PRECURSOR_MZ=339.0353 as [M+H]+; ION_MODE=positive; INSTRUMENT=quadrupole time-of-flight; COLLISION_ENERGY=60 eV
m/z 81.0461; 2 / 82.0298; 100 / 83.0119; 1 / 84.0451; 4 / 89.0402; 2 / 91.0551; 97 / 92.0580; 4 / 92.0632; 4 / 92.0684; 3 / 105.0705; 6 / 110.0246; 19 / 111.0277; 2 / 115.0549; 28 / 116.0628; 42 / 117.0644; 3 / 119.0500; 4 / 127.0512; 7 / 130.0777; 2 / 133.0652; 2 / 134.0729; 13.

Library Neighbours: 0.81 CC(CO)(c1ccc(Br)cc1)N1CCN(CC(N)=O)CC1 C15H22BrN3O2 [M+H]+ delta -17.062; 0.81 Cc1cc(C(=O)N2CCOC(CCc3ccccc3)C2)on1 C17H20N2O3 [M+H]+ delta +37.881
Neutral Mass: 338.0266
Formula: C14H15BrN2O3
Fragments: 116.0628 C9H8+, 115.0549 C9H7+, 82.0298 C4H4NO+
Name: N-[2-(3-bromophenyl)-1-hydroxypropan-2-yl]-3-methyl-1,2-oxazole-4-carboxamide
Smiles: Cc1nocc1C(=O)NC(C)(CO)c1cccc(Br)c1
